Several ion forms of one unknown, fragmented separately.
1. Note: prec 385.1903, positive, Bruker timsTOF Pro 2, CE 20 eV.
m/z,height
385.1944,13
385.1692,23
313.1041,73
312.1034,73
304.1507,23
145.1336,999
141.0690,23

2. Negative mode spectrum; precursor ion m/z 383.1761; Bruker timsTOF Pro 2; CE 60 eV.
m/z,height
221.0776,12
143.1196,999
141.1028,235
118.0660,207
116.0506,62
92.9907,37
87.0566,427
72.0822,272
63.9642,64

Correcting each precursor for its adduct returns 384.1830 from 385.1903 as [M+H]+; 384.1834 from 383.1761 as [M-H]-.
{"formula": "C17H28N4O4S", "fragments": "from the [M+H]+ precursor, 312.1034 C13H18N3O4S+; 145.1336 C7H17N2O+", "smiles": "CNS(=O)(=O)Cc1ccc(CNC(=O)N(C)CC(=O)NC(C)(C)C)cc1"}
